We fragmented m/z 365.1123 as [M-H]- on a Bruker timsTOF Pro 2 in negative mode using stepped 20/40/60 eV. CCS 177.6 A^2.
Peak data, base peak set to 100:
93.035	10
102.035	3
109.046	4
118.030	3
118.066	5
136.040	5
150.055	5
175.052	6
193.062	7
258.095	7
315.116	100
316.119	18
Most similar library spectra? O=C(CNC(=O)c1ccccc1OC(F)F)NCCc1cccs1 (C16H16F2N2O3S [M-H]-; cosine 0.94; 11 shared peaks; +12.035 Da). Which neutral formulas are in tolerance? C13H23N2O8P (+1.0 ppm), C18H17F3N2O3 (+1.2 ppm), C15H18F4N2O4 (-1.9 ppm), C12H19F5N2O5 (-5.0 ppm), C12H26Cl2F2N4S (-7.5 ppm); 120 CHNOPSFCl formulas within 10 ppm. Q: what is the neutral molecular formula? C18H17F3N2O3. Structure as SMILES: O=C(CNC(=O)c1ccccc1OC(F)F)NCCc1ccccc1F.
